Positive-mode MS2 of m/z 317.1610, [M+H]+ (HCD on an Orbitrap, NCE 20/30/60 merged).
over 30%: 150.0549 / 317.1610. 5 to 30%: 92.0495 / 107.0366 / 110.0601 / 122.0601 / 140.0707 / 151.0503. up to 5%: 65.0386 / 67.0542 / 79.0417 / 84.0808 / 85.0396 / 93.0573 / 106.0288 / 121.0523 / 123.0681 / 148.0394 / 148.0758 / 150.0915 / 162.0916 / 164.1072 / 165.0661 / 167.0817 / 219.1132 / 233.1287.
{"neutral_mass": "316.1535", "precursor_ion": "C16H21N4O3+", "fragments": "150.0549 C8H8NO2+, 122.0601 C7H8NO+, 110.0601 C6H8NO+, 107.0366 C6H5NO+, 92.0495 C6H6N+", "formula": "C16H20N4O3", "rdbe": "9", "groups": "amide, methoxy, pyridine, pyrazole", "smiles": "COc1cncc(C(=O)NC2CCCC2Oc2cn[nH]c2)c1C"}
